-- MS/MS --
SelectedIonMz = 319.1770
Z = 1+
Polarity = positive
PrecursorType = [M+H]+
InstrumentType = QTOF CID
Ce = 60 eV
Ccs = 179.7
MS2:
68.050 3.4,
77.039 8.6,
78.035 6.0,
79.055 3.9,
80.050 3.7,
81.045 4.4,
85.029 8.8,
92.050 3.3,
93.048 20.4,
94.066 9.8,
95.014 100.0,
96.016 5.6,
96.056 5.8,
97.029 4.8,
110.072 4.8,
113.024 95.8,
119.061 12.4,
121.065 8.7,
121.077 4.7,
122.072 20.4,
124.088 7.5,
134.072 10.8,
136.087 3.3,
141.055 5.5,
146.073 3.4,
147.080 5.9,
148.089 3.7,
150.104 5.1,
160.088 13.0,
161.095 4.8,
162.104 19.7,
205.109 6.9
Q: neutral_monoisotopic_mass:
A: 318.1692
Q: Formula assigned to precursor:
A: C16H23N4O3+
Q: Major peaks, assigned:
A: 162.104 C9H12N3+; 160.088 C9H10N3+; 122.072 C6H8N3+; 113.024 C5H5O3+; 95.014 C5H3O2+
Q: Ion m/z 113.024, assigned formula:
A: C5H5O3+
Q: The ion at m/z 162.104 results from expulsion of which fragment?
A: C7H11NO3
Q: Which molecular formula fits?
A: C16H22N4O3
Q: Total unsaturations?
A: 8
Q: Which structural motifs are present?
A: ester, amide
Q: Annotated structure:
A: CCOC(=O)C1(C(=O)NCc2nnc(C3CC3)n2C2CC2)CC1
